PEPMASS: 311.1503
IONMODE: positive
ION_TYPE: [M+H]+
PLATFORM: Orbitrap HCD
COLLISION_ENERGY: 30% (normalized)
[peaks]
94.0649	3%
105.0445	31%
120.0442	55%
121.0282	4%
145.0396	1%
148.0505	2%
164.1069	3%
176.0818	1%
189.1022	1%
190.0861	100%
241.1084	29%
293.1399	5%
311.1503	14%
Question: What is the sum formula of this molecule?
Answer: C17H18N4O2
Question: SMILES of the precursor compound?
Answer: CCCC(=O)Nc1ccc(C(=O)NN=Cc2cccnc2)cc1
